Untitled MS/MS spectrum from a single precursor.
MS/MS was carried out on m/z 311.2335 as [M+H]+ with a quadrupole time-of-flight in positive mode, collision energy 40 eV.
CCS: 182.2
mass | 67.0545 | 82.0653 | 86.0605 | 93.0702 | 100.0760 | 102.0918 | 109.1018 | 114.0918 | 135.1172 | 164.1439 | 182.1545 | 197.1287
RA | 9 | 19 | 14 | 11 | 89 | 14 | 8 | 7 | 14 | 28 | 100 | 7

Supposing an [M+H]+ ion, M works out to 311.2335 - 1.0073 = 310.2262 Da.
Searched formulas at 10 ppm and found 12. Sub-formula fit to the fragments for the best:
C10H30N8OS -0.3 ppm, 39%
C17H30N2O3 +1.9 ppm, 100%
C11H31N6O2P +5.2 ppm, 39%
C10H27FN8O2 +6.8 ppm, 48%
C15H29F3N2O +9.8 ppm, 39%
Assigned: C17H30N2O3; ppm error +1.9; rings + double bonds 4.
MS2 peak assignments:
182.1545 C11H20NO+, loss of C6H11NO2
164.1439 C11H18N+, loss of C6H13NO3
135.1172 C10H15+, loss of C7H16N2O3
102.0918 C5H12NO+, loss of C12H19NO2
100.0760 C5H10NO+, loss of C12H21NO2
93.0702 C7H9+, loss of C10H22N2O3
86.0605 C4H8NO+, loss of C13H23NO2
82.0653 C5H8N+, loss of C12H23NO3
67.0545 C5H7+, loss of C12H24N2O3
Each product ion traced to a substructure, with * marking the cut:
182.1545 *CN1CC(O)CC1C1CCCCC1
164.1439 *CN1CC(*)CC1C1CCCCC1
102.0918 *NCC1CCCO1
100.0760 *NCC1CCCO1
Output: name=2-(2-cyclohexyl-4-hydroxypyrrolidin-1-yl)-N-[(oxolan-2-yl)methyl]acetamide; formula=C17H30N2O3; smiles=O=C(CN1CC(O)CC1C1CCCCC1)NCC1CCCO1
